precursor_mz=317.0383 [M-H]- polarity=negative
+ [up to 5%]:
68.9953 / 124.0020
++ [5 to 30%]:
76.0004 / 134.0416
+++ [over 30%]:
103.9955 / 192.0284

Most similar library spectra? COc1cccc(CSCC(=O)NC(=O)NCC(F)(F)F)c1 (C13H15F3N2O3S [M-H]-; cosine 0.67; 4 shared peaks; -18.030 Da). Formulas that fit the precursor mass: C12H13Cl2FN4O (+1.7 ppm), C13H10F4N2OS (+1.8 ppm), C12H12F2N2O4S (-9.5 ppm); 87 CHNOPSFCl formulas within 10 ppm. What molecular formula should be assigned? C13H10F4N2OS. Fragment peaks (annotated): 192.0284 C10H7FNS-; 103.9955 C3F2NO-; 76.0004 C2F2N-. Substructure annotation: amide; benzene ring; thiazole; trifluoromethyl; aryl fluoride. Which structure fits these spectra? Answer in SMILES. O=C(NCC(F)(F)F)c1cnc(Cc2ccc(F)cc2)s1. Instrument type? Bruker timsTOF Pro 2. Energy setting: 40 eV. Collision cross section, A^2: 170.6.
